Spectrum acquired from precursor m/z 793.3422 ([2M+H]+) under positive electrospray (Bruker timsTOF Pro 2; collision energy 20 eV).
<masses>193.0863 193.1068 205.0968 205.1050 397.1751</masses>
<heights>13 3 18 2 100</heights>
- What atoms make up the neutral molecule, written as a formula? C22H24N2O5
- Functional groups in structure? ester, amide, methoxy, benzene ring
- What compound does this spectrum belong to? methyl 3-[(1-acetyl-2,3-dihydro-1H-indol-5-yl)formamido]-3-(4-methoxyphenyl)propanoate
- Which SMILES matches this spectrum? COC(=O)CC(NC(=O)c1ccc2c(c1)CCN2C(C)=O)c1ccc(OC)cc1
